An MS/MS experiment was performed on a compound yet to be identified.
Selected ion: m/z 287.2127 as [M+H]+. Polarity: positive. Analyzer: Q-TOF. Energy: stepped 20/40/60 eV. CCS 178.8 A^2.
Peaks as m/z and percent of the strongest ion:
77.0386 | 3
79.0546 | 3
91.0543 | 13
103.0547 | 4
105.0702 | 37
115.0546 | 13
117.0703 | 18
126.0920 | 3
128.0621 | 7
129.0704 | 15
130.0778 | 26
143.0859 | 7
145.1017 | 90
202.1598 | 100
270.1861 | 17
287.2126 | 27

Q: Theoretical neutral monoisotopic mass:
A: 286.2045
Q: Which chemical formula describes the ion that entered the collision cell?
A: C18H27N2O+
Q: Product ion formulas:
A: 270.1861 C18H24NO+; 202.1598 C14H20N+; 145.1017 C11H13+; 130.0778 C10H10+; 129.0704 C10H9+; 117.0703 C9H9+; 115.0546 C9H7+; 105.0702 C8H9+
Q: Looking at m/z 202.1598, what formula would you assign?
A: C14H20N+
Q: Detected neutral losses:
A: H3N (ammonia) to 270.1861
Q: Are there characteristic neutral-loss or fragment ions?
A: 91.0543 = benzyl/tropylium
Q: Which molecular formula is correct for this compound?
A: C18H26N2O
Q: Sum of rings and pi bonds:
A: 7
Q: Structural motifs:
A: amide, primary amine, benzene ring
Q: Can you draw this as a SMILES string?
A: Cc1ccccc1C1CC(N(C(=O)C(C)CN)C2CC2)C1
